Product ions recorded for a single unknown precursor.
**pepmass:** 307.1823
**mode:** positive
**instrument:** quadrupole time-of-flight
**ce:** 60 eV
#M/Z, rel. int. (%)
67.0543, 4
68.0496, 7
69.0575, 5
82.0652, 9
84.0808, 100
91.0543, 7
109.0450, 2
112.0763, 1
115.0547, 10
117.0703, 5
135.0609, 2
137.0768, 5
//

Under [M+H]+, neutral M equals 307.1823 - 1.0073 = 306.1750 Da.
17 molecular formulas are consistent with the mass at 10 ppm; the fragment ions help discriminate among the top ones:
C10H23FN8S -0.1 ppm, 89%
C17H23FN2O2 +2.2 ppm, 100%
C17H26N2OS -5.1 ppm, 95%
C20H22N2O +5.9 ppm, 95%
C12H21F3N6 -9.7 ppm, 89%
With C17H23FN2O2, the peak at m/z 137.0768 becomes C9H10F+; with C20H22N2O it stays unassigned.
The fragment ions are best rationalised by C17H23FN2O2 (delta +2.2 ppm, RDBE 7).
Can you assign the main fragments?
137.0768 C9H10F+, loss of C8H14N2O2
115.0547 C9H7+, loss of C8H17FN2O2
91.0543 C7H7+, loss of C10H17FN2O2; benzyl/tropylium
84.0808 C5H10N+, loss of C12H14FNO2
82.0652 C5H8N+, loss of C12H16FNO2
69.0575 C4H7N+, loss of C13H17FNO2
68.0496 C4H6N+, loss of C13H18FNO2
With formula C17H23FN2O2, the structure that explains the spectrum is CC(=O)N1CCC(C)(C(=O)NCCc2ccc(F)cc2C)C1.
